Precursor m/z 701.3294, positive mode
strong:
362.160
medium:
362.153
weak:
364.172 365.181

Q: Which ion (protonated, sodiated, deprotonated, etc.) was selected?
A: [2M+Na]+
Q: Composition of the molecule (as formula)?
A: C18H21N5O2
Q: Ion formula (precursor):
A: C36H42N10NaO4+
Q: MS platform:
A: Bruker timsTOF Pro 2
Q: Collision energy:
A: 40 eV
Q: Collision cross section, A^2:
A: 259.1
